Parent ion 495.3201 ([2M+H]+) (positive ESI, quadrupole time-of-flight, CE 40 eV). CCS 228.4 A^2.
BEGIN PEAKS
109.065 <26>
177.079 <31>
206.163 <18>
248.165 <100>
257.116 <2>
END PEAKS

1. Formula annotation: C15H21NO2
2. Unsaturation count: 6
3. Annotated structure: Cc1ccc(C(N)=O)cc1OCCC1CCCC1
